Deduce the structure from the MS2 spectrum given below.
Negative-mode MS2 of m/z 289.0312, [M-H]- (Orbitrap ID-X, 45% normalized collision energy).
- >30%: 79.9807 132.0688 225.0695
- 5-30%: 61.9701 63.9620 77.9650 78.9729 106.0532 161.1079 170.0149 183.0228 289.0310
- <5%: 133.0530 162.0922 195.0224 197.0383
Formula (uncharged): C10H14N2O4S2
Ontology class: Sulfanilides
Putative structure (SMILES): NS(=O)(=O)c1ccc(N2CCCCS2(=O)=O)cc1
State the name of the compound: sultiame
